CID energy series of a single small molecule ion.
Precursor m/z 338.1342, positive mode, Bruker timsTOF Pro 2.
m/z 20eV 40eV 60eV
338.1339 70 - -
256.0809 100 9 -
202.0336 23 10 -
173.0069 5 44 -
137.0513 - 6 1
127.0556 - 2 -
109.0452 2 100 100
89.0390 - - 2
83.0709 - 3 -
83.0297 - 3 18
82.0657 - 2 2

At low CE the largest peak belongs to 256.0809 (C12H15FNO2S+); by high CE, 109.0452 (C7H6F+) is largest.
- By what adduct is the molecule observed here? [M+H]+
- Which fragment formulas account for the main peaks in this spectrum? 256.0809 C12H15FNO2S+, 202.0336 C8H9FNO2S+, 173.0069 C7H6FO2S+, 109.0452 C7H6F+
- Formula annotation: C16H20FN3O2S
- Structure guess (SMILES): Cc1cc(F)cc(S(=O)(=O)N2CCCC(n3cc(C)cn3)C2)c1
